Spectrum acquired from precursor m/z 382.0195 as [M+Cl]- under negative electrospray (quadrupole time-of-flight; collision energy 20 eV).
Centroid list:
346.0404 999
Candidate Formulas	C16H14ClN3O2S (+1.7 ppm), C9H16F2N3O5PS (-4.4 ppm), C16H8F3N3O3 (-4.8 ppm); 108 CHNOPSFCl formulas within 10 ppm
Formula	C16H14ClN3O2S
Fragments	346.0404 C16H13ClN3O2S-
Neutral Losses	ClH (hydrogen chloride) to 346.0404
Smiles	CS(=O)(=O)c1ccc2ncnc(NCc3ccc(Cl)cc3)c2c1
